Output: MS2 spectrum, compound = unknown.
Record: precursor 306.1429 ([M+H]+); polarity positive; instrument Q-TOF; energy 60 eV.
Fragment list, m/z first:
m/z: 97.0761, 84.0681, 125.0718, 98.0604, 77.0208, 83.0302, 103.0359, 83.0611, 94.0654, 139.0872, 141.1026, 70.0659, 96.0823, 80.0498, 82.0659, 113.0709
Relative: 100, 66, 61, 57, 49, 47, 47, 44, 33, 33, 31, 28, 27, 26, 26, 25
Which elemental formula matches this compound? C13H18F3N3O2. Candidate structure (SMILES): C1CN(C(=O)NC(C2CC2)C(F)(F)F)CC2CCC(=O)N12.
